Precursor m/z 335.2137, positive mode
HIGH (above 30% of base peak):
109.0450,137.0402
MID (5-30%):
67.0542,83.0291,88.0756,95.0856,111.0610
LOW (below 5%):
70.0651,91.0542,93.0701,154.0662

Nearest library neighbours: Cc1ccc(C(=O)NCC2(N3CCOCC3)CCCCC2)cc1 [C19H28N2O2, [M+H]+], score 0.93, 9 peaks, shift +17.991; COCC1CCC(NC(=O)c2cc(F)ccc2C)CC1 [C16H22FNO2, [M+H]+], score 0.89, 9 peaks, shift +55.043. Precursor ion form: [M+H]+. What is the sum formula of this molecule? C19H27FN2O2. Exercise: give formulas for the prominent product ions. 137.0402 C8H6FO+; 109.0450 C7H6F+; 95.0856 C7H11+. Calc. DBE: 7. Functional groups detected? amide, tertiary amine, benzene ring, morpholine, aryl fluoride. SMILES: Cc1ccc(C(=O)NCC2(N3CCOCC3)CCCCC2)cc1F. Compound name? 3-fluoro-4-methyl-N-{[1-(morpholin-4-yl)cyclohexyl]methyl}benzamide. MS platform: Bruker timsTOF Pro 2. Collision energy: 60 eV. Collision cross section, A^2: 180.8.
